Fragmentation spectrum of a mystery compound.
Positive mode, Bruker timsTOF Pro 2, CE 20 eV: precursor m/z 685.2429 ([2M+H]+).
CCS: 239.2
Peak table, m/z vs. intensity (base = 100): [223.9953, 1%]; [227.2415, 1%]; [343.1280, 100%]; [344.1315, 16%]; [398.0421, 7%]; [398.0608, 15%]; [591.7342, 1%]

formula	C16H17F3N2O3
smiles	C1Cc2ccc(O)cc2CN1C(=O)C1CC(=O)N(CC(F)(F)F)C1
